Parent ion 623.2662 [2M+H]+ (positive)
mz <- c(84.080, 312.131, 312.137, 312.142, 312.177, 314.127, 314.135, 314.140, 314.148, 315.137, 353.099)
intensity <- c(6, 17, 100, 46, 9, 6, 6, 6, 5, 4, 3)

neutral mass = 311.1304
formula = C14H21N3O3S
fragments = 312.137 C14H22N3O3S+, 84.080 C5H10N+
rdbe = 6
groups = amide; secondary amine; sulfonamide; benzene ring; pyrrolidine
smiles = CN(C)C(=O)c1cccc(S(=O)(=O)NCC2CCCN2)c1
instrument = Bruker timsTOF Pro 2
collision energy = 40 eV
ccs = 237.6
